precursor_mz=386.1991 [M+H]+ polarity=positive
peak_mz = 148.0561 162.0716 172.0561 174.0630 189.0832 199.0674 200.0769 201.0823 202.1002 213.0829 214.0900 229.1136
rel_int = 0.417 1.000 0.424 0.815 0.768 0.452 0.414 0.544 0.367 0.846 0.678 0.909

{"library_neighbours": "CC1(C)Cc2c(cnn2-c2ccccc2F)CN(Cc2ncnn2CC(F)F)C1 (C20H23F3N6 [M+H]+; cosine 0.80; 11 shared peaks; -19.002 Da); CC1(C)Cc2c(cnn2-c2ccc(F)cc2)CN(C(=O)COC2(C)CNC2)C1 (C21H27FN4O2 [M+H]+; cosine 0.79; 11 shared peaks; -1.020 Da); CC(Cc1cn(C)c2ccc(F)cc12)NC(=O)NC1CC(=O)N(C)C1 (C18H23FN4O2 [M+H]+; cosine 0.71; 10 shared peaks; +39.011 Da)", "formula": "C20H24FN5O2", "smiles": "C1N(Cc2nc(COC)no2)Cc2cnn(-c3ccc(F)cc3)c2CC1(C)C", "instrument": "Bruker timsTOF Pro 2", "collision_energy": "60 eV", "ccs": "194.6"}
